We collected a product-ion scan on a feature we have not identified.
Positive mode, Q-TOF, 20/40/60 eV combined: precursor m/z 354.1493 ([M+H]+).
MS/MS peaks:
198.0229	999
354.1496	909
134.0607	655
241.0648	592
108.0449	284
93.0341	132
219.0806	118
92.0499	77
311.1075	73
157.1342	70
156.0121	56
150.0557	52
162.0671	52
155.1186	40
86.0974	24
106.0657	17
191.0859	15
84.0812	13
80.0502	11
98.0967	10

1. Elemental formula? C16H23N3O4S
2. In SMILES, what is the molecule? CC(=O)Nc1ccc(S(=O)(=O)N(C)CC(=O)N2CCCCC2)cc1
